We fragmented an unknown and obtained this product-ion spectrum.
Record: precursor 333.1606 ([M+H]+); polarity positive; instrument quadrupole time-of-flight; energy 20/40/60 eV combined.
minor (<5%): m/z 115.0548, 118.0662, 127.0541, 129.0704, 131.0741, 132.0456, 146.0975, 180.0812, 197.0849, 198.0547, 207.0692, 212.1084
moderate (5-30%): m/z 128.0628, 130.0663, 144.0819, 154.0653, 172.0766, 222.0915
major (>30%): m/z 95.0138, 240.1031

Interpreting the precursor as [M+H]+ gives M = 333.1606 - 1.0073, i.e. 332.1533 Da.
Within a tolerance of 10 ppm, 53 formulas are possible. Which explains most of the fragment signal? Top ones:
C18H21FN2O3 -0.9 ppm, 96%
C21H20N2O2 +2.5 ppm, 100%
C11H18F2N8O2 +3.7 ppm, 96%
C18H24N2O2S -7.6 ppm, 96%
Top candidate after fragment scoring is C21H20N2O2 at +2.5 ppm with RDBE 13.
How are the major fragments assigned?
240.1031 C15H14NO2+, loss of C6H7N
222.0915 C15H12NO+, loss of C6H9NO
212.1084 C14H14NO+, loss of C7H7NO
172.0766 C11H10NO+, loss of C10H11NO
154.0653 C11H8N+, loss of C10H13NO2
144.0819 C10H10N+, loss of C11H11NO2
130.0663 C9H8N+, loss of C12H13NO2
128.0628 C10H8+, loss of C11H13N2O2
95.0138 C5H3O2+, loss of C16H18N2
These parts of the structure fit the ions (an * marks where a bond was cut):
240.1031 *C(C)CC(*)N(C(=O)c1ccco1)c1ccccc1
144.0819 *C1CC(C)Nc2ccccc21
130.0663 *C1CC(*)c2ccccc2N1
95.0138 *C(=O)c1ccco1
Which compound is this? N-(2-methyl-1,2,3,4-tetrahydroquinolin-4-yl)-N-phenylfuran-2-carboxamide, C21H20N2O2, SMILES CC1CC(N(C(=O)c2ccco2)c2ccccc2)c2ccccc2N1.
